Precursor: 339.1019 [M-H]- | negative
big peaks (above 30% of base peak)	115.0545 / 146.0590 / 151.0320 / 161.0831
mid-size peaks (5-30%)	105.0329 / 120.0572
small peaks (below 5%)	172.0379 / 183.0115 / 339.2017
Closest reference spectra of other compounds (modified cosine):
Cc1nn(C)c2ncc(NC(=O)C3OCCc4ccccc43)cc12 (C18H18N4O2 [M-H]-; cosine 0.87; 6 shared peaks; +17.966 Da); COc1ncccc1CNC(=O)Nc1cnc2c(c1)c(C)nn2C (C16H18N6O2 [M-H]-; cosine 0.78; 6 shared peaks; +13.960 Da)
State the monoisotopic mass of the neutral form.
340.1091
Chemical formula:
C18H17ClN4O
What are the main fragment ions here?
161.0831 C8H9N4-; 151.0320 C9H8Cl-; 115.0545 C9H7-
Connectivity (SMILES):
Cc1nn(C)c2ncc(NC(=O)C3CCc4c(Cl)cccc43)cc12
Which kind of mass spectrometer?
Bruker timsTOF Pro 2
Collision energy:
40 eV
Collision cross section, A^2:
187.3
